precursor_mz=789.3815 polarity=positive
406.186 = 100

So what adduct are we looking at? [2M+Na]+. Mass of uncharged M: 383.1957. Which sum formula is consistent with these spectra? C20H25N5O3. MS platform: Bruker timsTOF Pro 2. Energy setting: 40 eV. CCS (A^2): 274.1.
